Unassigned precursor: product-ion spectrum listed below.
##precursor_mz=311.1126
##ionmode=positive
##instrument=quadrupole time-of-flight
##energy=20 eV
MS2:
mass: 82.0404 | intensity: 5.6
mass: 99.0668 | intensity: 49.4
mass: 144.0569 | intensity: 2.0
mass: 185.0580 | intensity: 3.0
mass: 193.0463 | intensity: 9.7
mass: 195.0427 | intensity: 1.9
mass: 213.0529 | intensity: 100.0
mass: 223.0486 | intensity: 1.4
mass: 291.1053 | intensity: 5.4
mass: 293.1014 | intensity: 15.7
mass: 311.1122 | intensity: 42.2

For [M+H]+ the neutral molecule weighs 311.1126 - 1.0073 = 310.1053.
Searched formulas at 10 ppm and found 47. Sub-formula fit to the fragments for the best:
C9H19FN6OS2 +2.4 ppm, 99%
C14H13F3N4O +3.8 ppm, 100%
C16H14N4O3 -4.1 ppm, 97%
C10H20FN4O2PS +7.9 ppm, 99%
Selected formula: C14H13F3N4O (error +3.8 ppm, RDBE 9).
Peak-by-peak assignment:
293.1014 C14H12F3N4+, loss of water (H2O)
291.1053 C14H13F2N4O+, loss of hydrogen fluoride (FH)
213.0529 C11H8F3O+, loss of C3H6N4
193.0463 C11H7F2O+, loss of C3H7FN4
99.0668 C3H7N4+, loss of C11H7F3O
82.0404 C3H4N3+, loss of C11H10F3NO
For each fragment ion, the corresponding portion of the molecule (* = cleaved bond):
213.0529 *C(=O)C1CC1c1cccc(C(F)(F)F)c1
99.0668 *NCc1nnc[nH]1
82.0404 *Cc1nnc[nH]1
We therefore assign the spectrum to C1C(C(=O)NCc2nnc[nH]2)C1c1cccc(C(F)(F)F)c1, a compound of formula C14H13F3N4O.
Because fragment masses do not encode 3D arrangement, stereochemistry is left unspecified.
